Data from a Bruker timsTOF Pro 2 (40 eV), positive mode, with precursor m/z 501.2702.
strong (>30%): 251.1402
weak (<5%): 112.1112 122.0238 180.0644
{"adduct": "[2M+H]+", "formula": "C13H18N2O3", "fragments": "251.1402 C13H19N2O3+, 180.0644 C9H10NO3+, 122.0238 C6H4NO2+, 112.1112 C7H14N+", "groups": "amide; pyridine; morpholine", "smiles": "CC1COC(C)(C)CN1C(=O)c1cc[nH]c(=O)c1"}
